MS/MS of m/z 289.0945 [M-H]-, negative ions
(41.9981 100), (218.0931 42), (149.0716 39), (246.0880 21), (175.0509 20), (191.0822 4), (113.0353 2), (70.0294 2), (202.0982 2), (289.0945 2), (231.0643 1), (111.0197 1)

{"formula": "C13H14N4O4", "precursor_ion": "C13H13N4O4-", "groups": "amide, imide, urea, benzene ring", "smiles": "CC(=O)Nc1ccc(NC(=O)CN2CC(=O)NC2=O)cc1", "instrument": "Orbitrap ID-X", "collision_energy": "NCE 30%"}
